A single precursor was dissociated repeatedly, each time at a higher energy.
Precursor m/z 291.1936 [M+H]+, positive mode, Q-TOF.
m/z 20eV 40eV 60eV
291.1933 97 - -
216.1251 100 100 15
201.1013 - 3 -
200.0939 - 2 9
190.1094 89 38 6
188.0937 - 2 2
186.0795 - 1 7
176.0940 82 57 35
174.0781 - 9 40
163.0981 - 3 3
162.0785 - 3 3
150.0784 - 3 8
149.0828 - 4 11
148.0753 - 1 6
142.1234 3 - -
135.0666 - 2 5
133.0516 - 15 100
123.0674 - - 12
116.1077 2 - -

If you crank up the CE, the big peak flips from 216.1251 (C11H14N5+) to 133.0516 (C6H5N4+).
Formula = C14H22N6O
Smiles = COCCN1CCN(c2ncnc3c2cnn3C)CC1C
